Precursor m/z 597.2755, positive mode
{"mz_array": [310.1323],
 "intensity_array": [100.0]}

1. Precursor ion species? [2M+Na]+
2. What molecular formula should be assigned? C16H18FN3O
3. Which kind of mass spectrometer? Bruker timsTOF Pro 2
4. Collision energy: 40 eV
5. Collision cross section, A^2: 246.7
